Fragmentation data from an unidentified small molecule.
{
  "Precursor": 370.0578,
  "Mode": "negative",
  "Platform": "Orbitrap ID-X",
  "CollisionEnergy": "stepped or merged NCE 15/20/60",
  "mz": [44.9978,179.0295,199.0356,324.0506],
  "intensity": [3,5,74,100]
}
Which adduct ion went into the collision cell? [M+HCOO]-
Neutral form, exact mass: 325.0594
Write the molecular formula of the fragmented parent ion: C16H12ClF3N3O2-
Which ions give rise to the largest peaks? 324.0506 C15H10ClF3N3-
The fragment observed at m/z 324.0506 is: C15H10ClF3N3-
Losses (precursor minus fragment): CH2O2 (formic acid from the adduct) to 324.0506
Give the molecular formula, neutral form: C15H11ClF3N3
Index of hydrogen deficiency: 10
How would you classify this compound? Benzimidazoles
List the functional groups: benzene ring, imidazole, trifluoromethyl, aryl chloride
Inferred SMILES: Nc1nc2cc(C(F)(F)F)ccc2n1Cc1ccc(Cl)cc1
